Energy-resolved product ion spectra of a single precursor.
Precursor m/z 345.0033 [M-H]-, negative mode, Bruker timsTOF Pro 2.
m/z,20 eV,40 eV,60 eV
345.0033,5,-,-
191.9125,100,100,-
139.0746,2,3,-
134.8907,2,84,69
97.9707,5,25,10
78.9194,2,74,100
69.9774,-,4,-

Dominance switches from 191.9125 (C4H3BrNOS-) to 78.9194 (Br-) across the collision energy range.
fragments: 191.9125 C4H3BrNOS-, 78.9194 Br-
formula: C11H15BrN4O2S
smiles: CCCCc1nnc(NCc2snc(OC)c2Br)o1
